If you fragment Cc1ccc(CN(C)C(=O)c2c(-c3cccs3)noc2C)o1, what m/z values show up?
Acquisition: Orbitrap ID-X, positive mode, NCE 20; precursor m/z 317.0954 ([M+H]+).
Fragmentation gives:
S (30-100%) at m/z 95.0491 [C6H7O+].
M (5-30%) at m/z 150.0008 [C7H4NOS+]; 192.0113 [C9H6NO2S+].
W (0-5%) at m/z 223.0537 [C10H11N2O2S+]; 235.0536 [C11H11N2O2S+].
